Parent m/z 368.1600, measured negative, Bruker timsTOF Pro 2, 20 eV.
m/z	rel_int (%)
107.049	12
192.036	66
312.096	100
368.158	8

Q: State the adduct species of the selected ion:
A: [M-H]-
Q: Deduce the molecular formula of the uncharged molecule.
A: C18H22F3N3O2
Q: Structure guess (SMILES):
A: CC(C)(C)Oc1cc(C)ccc1CNC(=O)c1cnn(CC(F)(F)F)c1
